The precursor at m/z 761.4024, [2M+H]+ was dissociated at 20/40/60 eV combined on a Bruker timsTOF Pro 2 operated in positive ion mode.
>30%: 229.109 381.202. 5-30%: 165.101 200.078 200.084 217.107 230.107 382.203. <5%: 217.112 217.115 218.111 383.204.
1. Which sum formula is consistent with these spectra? C20H24N6O2
2. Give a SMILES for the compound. N(CC1CCCOC1c1cn[nH]c1)C(=O)c1cnn(-c2ccccn2)c1CC
